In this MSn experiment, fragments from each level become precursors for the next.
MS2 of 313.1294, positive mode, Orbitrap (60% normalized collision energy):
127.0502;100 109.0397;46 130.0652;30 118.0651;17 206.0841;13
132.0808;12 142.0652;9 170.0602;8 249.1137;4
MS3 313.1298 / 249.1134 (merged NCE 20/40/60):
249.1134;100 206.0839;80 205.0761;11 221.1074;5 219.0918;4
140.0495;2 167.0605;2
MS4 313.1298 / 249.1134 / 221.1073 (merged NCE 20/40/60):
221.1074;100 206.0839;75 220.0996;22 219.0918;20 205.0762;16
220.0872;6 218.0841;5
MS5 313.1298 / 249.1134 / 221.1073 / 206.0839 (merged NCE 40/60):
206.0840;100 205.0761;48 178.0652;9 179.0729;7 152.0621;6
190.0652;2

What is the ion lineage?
C16H17N4O3+, minus CH4O3 gives C15H13N4+, minus N2 gives C15H13N2+, minus CH3 gives C14H10N2+
adduct	[M+H]+
formula	C16H16N4O3
smiles	Cc1cc(C(=O)NC(Cc2c[nH]c3ccccc23)C(=O)O)n[nH]1
